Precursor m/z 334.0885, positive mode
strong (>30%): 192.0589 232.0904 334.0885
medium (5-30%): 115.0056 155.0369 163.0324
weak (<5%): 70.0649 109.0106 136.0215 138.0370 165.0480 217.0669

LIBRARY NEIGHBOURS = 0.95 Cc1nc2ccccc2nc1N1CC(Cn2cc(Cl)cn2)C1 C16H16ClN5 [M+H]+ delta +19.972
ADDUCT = [M+H]+
FORMULA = C15H16ClN5S
FRAGMENTS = 232.0904 C12H14N3S+, 192.0589 C9H10N3S+, 163.0324 C8H7N2S+, 155.0369 C7H8ClN2+, 115.0056 C4H4ClN2+
SMILES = Cc1sc2ncnc(N3CC(Cn4cc(Cl)cn4)C3)c2c1C
INSTRUMENT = Orbitrap ID-X, MSn scans merged into one pseudo-MS2
COLLISION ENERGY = NCE 15/20/40/45/60 merged
